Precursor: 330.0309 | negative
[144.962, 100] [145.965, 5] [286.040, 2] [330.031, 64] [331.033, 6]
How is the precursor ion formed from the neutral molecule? [M-H]-. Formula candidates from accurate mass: C14H15Cl2NO4 (+1.1 ppm), C12H14ClN3O4S (-3.6 ppm), C12H14Cl2F3NO2 (+8.5 ppm), C11H14ClF3NO3P (+9.0 ppm); 90 CHNOPSFCl formulas within 10 ppm. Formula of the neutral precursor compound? C14H15Cl2NO4. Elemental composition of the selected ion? C14H14Cl2NO4-. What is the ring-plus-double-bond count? 7. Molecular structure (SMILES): O=C(O)CN(C(=O)c1cccc(Cl)c1Cl)C1CCOCC1. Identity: 2-[1-(2,3-dichlorophenyl)-N-(oxan-4-yl)formamido]acetic acid. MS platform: Bruker timsTOF Pro 2. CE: 20/40/60 eV combined. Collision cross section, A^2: 173.8.
